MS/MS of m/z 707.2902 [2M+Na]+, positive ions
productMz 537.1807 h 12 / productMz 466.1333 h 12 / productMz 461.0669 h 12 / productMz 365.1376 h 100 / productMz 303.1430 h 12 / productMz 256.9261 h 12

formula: C18H19FN4O2
instrument: Bruker timsTOF Pro 2
collision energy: 40 eV
ccs: 244.6
